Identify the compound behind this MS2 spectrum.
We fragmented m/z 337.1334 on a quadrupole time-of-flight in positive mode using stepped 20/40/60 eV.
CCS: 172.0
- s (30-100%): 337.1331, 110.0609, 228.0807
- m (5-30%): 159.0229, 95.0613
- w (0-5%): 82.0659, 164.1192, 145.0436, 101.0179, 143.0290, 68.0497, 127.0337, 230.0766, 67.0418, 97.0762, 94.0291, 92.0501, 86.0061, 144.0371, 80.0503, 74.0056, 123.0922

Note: [M+H]+ assumed; M = 337.1334 - 1.0073 = 336.1261 Da.
My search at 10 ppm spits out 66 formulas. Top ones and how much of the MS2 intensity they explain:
C15H20N4O3S +1.5 ppm, 100%
C12H21FN4O4S -1.9 ppm, 99%
C9H21N8O2PS +4.6 ppm, 100%
Parsimony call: C15H20N4O3S (+1.5 ppm, RDBE 8) beats C9H21N8O2PS, which covers the fragments equally but needs more heteroatom kinds.
Which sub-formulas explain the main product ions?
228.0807 C9H14N3O2S+, loss of C6H7NO
143.0290 C5H7N2OS+, loss of C10H14N2O2
110.0609 C6H8NO+, loss of C9H13N3O2S
101.0179 C3H5N2S+, loss of C12H16N2O3
95.0613 C5H7N2+, loss of C10H14N2O3S
82.0659 C5H8N+, loss of C10H13N3O3S
68.0497 C4H6N+, loss of C11H15N3O3S
Substructure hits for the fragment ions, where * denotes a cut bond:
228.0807 *C1CCN(S(=O)(=O)c2cn(C)c(C)n2)C1
110.0609 *Oc1ccc(C)nc1
95.0613 *c1cn(C)c(C)n1
68.0497 *C1CCN(*)C1
Hit: 5-({1-[(1,2-dimethyl-1H-imidazol-4-yl)sulfonyl]pyrrolidin-3-yl}oxy)-2-methylpyridine, C15H20N4O3S, Cc1ccc(OC2CCN(S(=O)(=O)c3cn(C)c(C)n3)C2)cn1
